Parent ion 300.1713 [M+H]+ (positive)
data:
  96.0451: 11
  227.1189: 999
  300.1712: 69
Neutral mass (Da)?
299.1634
Formula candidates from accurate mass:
C10H21N9S (-0.1 ppm), C17H21N3O2 (+2.2 ppm), C11H23F2N3O4 (-5.5 ppm), C9H26ClN7S (-6.2 ppm), C10H18FN9O (+7.3 ppm); 22 CHNOPSFCl formulas within 10 ppm
Which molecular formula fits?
C17H21N3O2
Propose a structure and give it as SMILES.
CCNC(=O)C1Cc2ccccc2CN1Cc1cc(C)no1
Instrument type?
Bruker timsTOF Pro 2
Which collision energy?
20 eV
CCS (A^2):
170.4
